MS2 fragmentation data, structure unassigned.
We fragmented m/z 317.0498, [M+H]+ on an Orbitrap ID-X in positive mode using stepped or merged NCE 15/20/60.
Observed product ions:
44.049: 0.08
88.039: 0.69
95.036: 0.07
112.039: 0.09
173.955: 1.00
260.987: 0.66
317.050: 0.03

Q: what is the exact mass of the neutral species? 316.0423. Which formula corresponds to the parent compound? C12H17BrN2O3. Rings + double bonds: 5. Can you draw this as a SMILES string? CC(C)(C)OC(=O)NCCOc1cncc(Br)c1.
